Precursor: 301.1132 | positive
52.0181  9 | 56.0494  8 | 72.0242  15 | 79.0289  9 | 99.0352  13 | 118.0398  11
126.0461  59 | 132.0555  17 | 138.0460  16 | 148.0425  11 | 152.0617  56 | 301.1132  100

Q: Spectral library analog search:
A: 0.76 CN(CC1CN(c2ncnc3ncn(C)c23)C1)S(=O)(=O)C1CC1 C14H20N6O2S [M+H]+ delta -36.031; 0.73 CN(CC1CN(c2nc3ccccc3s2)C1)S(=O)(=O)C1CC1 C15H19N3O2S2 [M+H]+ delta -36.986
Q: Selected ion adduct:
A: [M+H]+
Q: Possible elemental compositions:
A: C13H23Cl2FO2 (0.0 ppm), C12H17FN4O2S (+1.0 ppm), C15H22ClO2P (+4.4 ppm), C15H16N4OS (+4.8 ppm), C17H14F2N2O (-5.0 ppm); 22 CHNOPSFCl formulas within 5 ppm
Q: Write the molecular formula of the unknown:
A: C12H17FN4O2S
Q: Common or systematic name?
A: N-{[1-(5-fluoropyrimidin-4-yl)azetidin-3-yl]methyl}-N-methylcyclopropanesulfonamide
Q: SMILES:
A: CN(CC1CN(c2ncncc2F)C1)S(=O)(=O)C1CC1
Q: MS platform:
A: Orbitrap ID-X, MSn scans merged into one pseudo-MS2
Q: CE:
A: merged NCE 20/40/45/60
